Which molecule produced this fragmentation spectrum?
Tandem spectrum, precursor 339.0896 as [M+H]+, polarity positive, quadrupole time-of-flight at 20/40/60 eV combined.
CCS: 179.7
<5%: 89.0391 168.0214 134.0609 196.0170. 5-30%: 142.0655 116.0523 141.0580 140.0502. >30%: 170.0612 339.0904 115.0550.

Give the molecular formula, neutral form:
C19H15ClN2O2
Assigned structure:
N#CC1(c2ccc(C(=O)N3CCOc4ccc(Cl)cc43)cc2)CC1
